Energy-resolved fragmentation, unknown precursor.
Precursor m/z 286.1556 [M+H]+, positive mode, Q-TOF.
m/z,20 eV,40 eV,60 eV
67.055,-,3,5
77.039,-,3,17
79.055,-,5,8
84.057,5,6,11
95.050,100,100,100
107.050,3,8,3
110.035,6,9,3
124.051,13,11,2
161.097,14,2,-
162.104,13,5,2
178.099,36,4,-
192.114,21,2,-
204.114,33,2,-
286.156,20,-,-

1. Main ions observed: 204.114 C11H14N3O+; 192.114 C10H14N3O+; 178.099 C9H12N3O+; 162.104 C9H12N3+; 124.051 C5H6N3O+; 95.050 C6H7O+; 84.057 C3H6N3+; 77.039 C6H5+
2. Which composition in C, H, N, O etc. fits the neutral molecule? C16H19N3O2
3. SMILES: Cc1ccc(Cn2nccc2NC(=O)CC2C=CCC2)o1
